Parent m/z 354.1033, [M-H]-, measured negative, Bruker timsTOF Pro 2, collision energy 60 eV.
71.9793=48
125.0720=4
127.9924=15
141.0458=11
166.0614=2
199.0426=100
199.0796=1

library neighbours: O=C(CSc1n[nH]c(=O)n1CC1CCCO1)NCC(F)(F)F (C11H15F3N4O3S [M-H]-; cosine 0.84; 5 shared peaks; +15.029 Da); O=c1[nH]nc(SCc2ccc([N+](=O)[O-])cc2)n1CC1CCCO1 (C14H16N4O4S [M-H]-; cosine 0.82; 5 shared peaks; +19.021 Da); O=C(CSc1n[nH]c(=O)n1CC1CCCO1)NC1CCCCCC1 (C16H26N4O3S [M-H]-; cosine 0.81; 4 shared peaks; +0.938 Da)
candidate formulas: C17H17N5O2S (+0.8 ppm), C15H22N3O3PS (-3.9 ppm), C12H17F4N5OS (+4.5 ppm), C10H20ClFN7O2P (+4.8 ppm), C11H15FN9O2P (+10.0 ppm); 85 CHNOPSFCl formulas within 10 ppm
formula: C17H17N5O2S
precursor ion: C17H16N5O2S-
fragments: 141.0458 C9H5N2-; 127.9924 C3H2N3OS-
rdbe: 12
smiles: O=c1[nH]nc(SCc2cn3ccccc3c2C#N)n1CC1CCCO1
